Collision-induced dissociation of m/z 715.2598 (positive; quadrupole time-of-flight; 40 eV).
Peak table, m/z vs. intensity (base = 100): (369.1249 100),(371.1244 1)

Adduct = [2M+Na]+
Formula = C18H22N2O3S
Precursor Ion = C36H44N4NaO6S2+
